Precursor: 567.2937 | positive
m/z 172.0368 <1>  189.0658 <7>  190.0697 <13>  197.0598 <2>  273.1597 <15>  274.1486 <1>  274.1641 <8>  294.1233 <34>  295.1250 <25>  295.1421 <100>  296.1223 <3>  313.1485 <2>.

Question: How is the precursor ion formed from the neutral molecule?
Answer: [2M+Na]+
Question: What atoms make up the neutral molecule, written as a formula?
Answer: C16H20N2O2
Question: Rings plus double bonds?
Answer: 8
Question: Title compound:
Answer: N-(3-methylpentan-3-yl)-1-oxo-1,2-dihydroisoquinoline-3-carboxamide
Question: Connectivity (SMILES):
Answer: CCC(C)(CC)NC(=O)c1cc2ccccc2c(=O)[nH]1
Question: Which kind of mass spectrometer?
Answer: Bruker timsTOF Pro 2
Question: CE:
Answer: 20 eV
Question: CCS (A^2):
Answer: 292.3
